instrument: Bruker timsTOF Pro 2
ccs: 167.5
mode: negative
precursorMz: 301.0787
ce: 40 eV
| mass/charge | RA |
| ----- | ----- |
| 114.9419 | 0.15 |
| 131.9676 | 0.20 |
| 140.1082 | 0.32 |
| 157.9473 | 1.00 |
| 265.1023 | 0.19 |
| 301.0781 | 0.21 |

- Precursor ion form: [M-H]-
- Neutral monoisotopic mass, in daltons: 302.0856
- Can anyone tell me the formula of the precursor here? C13H18ClN2O2S-
- Major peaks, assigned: 265.1023 C13H17N2O2S-; 157.9473 C5HClNOS-; 140.1082 C8H14NO-; 131.9676 C4H3ClNS-; 114.9419 C4ClS-
- Ion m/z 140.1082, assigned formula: C8H14NO-
- What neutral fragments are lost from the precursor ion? ClH (hydrogen chloride) to 265.1023
- MolecularFormula: C13H19ClN2O2S
- Total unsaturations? 5
- Does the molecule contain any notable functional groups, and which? alcohol, urea, thiophene, aryl chloride
- Inferred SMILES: N(C(=O)N1CCCC(CCO)CC1)c1ccsc1Cl
- Identify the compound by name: N-(2-chlorothiophen-3-yl)-4-(2-hydroxyethyl)azepane-1-carboxamide
